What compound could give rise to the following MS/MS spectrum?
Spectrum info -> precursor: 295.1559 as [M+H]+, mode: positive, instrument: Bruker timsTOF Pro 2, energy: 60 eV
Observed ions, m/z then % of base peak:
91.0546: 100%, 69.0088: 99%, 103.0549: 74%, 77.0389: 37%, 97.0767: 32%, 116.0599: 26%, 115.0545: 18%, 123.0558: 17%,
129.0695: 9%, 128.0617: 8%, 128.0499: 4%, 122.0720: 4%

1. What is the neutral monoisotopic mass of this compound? 294.1481
2. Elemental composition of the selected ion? C17H19N4O+
3. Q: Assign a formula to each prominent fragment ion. 129.0695 C10H9+, 123.0558 C6H7N2O+, 115.0545 C9H7+, 103.0549 C8H7+, 97.0767 C5H9N2+, 91.0546 C7H7+, 77.0389 C6H5+, 69.0088 C2HN2O+
4. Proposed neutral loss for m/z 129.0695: C7H10N4O
5. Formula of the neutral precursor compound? C17H18N4O
6. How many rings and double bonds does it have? 11
7. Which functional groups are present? benzene ring; pyrazole
8. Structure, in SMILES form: n1(C)ncc(C)c1-c1nc(C2(c3ccccc3)CCC2)no1
